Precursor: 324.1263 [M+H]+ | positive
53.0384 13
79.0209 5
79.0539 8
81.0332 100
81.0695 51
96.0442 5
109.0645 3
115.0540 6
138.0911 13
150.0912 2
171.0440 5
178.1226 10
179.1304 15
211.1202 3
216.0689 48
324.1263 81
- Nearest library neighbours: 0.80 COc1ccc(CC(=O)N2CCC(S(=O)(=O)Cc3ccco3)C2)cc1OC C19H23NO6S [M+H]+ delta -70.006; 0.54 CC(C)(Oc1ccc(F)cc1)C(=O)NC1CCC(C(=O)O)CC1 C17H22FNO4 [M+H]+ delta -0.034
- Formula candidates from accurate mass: C19H18ClN3 (+0.3 ppm), C16H21NO4S (-0.3 ppm), C15H19FN3O2P (-2.7 ppm), C11H16F3N5O3 (-4.6 ppm); 23 CHNOPSFCl formulas within 5 ppm
- What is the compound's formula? C16H21NO4S
- What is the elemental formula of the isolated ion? C16H22NO4S+
- Assign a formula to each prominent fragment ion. 216.0689 C9H14NO3S+, 179.1304 C11H17NO+, 178.1226 C11H16NO+, 138.0911 C8H12NO+, 81.0695 C6H9+, 81.0332 C5H5O+, 79.0539 C6H7+, 53.0384 C4H5+
- SMILES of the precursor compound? C1CN(C(=O)C2CC=CCC2)CC1S(=O)(=O)Cc1ccco1
- Instrument: Orbitrap ID-X, MSn scans merged into one pseudo-MS2
- Which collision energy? merged NCE 20/30/40/60
